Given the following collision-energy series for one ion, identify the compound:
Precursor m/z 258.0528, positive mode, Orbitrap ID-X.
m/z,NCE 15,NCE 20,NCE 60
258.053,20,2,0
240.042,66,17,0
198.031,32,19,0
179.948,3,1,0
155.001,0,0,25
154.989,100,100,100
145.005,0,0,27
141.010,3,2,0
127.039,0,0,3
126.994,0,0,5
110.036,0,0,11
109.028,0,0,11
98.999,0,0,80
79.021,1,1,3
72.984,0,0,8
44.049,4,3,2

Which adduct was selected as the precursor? [M+H]+
What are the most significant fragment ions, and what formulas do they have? 240.042 C11H11ClNO3+, 198.031 C9H9ClNO2+, 154.989 C7H4ClO2+, 98.999 C5H4Cl+
Which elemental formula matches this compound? C11H12ClNO4
Resolved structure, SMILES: c1(C(=O)N(C)CCC(=O)O)cc(O)ccc1Cl
